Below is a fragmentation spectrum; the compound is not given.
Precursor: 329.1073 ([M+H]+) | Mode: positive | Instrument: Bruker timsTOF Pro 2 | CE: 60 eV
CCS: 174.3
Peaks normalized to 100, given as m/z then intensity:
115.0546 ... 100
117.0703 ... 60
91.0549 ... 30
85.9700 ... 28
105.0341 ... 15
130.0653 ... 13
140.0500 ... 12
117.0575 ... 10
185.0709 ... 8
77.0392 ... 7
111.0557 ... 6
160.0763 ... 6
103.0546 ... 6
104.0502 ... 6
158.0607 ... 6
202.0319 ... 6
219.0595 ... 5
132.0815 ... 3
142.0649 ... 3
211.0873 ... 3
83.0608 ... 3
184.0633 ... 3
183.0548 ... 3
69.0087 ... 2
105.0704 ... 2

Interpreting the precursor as [M+H]+ gives M = 329.1073 - 1.0073, i.e. 328.1000 Da.
10 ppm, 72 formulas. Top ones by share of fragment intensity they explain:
C13H17FN4O3S -1.6 ppm, 99%
C16H16N4O2S +1.9 ppm, 100%
C14H21N2O3PS -3.1 ppm, 98%
C15H21ClN2O2S -3.7 ppm, 91%
Formula C16H16N4O2S matches the most product ion signal (+1.9 ppm, 11 rings plus double bonds).
Here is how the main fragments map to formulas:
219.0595 C11H11N2OS+, loss of C5H6N2O
202.0319 C11H8NOS+, loss of C5H9N3O
185.0709 C11H9N2O+, loss of C5H8N2OS
111.0557 C5H7N2O+, loss of C11H10N2OS
77.0392 C6H5+, loss of C10H12N4O2S; phenyl
With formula C16H16N4O2S, the structure that explains the spectrum is Cc1nnc(C(C)Sc2nc(=O)c(C)c(-c3ccccc3)[nH]2)o1.
